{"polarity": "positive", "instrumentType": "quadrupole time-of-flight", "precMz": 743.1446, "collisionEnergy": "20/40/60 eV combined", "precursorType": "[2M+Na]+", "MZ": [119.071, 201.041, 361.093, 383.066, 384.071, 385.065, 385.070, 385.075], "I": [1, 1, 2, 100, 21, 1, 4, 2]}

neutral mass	360.0780
formula	C17H16N2O5S
precursor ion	C34H32N4NaO10S2+
groups	ester, amide, aniline nitrogen, sulfonamide, benzene ring
smiles	NC(=O)COC(=O)c1cccc(S(=O)(=O)N2CCc3ccccc32)c1
name	carbamoylmethyl 3-(2,3-dihydro-1H-indole-1-sulfonyl)benzoate
